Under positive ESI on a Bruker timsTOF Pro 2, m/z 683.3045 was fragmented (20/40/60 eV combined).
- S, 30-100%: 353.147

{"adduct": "[2M+Na]+", "formula": "C18H22N2O4", "rdbe": "9"}
